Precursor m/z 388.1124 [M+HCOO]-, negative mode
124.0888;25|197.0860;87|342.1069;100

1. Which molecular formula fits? C13H21N5O2S2
2. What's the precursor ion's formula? C14H22N5O4S2-
3. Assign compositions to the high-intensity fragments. 342.1069 C13H20N5O2S2-; 197.0860 C8H13N4S-; 124.0888 C6H10N3-
4. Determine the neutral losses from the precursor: CH2O2 (formic acid from the adduct) to 342.1069
5. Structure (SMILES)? Cc1nsc(N2CCCN(C(=O)NC3CCS(=O)C3)CC2)n1
6. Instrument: Bruker timsTOF Pro 2
7. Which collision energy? stepped 20/40/60 eV
8. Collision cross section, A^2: 192.2
